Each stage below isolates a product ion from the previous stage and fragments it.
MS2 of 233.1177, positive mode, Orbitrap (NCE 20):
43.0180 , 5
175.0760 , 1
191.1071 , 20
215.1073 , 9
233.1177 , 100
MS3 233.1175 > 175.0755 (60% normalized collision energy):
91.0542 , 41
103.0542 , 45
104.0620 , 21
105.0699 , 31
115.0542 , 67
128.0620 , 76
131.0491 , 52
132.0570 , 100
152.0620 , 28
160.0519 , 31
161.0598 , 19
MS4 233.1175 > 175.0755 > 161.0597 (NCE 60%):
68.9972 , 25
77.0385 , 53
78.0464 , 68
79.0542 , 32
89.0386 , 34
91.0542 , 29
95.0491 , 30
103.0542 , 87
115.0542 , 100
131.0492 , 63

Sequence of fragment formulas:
C14H17O3+ -(C3H6O)-> C11H11O2+ -(CH2)-> C10H9O2+
1. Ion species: [M+H]+
2. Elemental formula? C14H16O3
3. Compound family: 1-benzopyrans
4. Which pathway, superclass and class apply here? Terpenoids > Meroterpenoids > Merohemiterpenoids
5. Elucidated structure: COc1cc2c(cc1C(C)=O)C=CC(C)(C)O2
6. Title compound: Encecalin
7. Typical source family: Asteraceae
